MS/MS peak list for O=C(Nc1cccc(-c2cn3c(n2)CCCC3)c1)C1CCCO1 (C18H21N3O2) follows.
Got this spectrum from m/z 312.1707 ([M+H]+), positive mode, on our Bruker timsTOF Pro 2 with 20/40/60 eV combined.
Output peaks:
[71.049(3)  186.114(4)  197.105(5)  198.113(4)  213.126(5)  214.134(34)  224.119(4)  238.134(8)  240.113(4)  250.134(3)  284.176(15)  312.171(100)]
CCS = 183.4
